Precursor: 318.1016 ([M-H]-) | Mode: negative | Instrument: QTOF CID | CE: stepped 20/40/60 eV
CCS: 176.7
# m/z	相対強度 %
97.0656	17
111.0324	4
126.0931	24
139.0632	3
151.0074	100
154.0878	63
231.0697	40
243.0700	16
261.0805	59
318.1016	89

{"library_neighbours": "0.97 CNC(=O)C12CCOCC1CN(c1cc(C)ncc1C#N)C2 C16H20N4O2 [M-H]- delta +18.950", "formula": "C16H18ClN3O2", "rdbe": "9", "groups": "amide, aniline nitrogen, nitrile, benzene ring, pyrrolidine, aryl chloride", "smiles": "C12COCCC1(C(=O)NC)CN(c1cc(Cl)ccc1C#N)C2"}
